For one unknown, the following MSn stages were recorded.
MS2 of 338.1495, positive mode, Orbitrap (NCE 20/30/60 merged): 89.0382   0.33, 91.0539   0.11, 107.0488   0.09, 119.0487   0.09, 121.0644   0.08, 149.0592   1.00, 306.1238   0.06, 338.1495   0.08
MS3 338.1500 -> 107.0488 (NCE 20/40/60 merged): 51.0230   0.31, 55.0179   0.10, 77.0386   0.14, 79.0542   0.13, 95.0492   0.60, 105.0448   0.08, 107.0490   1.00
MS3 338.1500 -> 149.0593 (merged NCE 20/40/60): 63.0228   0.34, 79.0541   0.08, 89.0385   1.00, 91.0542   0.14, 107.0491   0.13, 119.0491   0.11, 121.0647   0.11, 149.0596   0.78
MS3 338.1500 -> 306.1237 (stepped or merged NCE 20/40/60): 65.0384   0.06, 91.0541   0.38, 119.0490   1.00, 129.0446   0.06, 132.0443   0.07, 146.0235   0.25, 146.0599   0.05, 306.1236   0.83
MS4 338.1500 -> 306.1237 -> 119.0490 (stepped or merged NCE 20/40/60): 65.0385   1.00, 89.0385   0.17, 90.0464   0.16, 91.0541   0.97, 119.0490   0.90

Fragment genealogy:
C19H20N3O3+ -(C12H13N3O2)-> C7H7O+
C19H20N3O3+ -(C10H11N3O)-> C9H9O2+
C19H20N3O3+ -(CH4O)-> C18H16N3O2+ -(C10H9N3O)-> C8H7O+
1. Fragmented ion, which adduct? [M+H]+
2. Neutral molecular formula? C19H19N3O3
3. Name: 3-(methoxymethyl)-N-methyl-N-[(4-oxo-3,4-dihydroquinazolin-2-yl)methyl]benzamide
4. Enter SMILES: COCc1cccc(C(=O)N(C)Cc2nc(=O)c3ccccc3[nH]2)c1
